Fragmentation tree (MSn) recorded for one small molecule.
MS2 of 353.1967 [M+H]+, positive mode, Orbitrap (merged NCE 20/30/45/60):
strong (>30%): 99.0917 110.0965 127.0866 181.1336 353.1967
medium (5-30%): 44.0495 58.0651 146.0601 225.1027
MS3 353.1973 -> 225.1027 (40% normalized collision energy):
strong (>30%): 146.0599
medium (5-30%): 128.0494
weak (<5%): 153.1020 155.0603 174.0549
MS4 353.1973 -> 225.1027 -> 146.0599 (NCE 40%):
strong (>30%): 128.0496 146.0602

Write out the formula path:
C20H25N4O2+ -(C6H12N2O)-> C14H13N2O+ -(C5H5N)-> C9H8NO+
{"formula": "C20H24N4O2", "smiles": "c1ccc2c(C(=O)NC3CCN(C4CCN(C)C4=O)CC3)nccc2c1"}
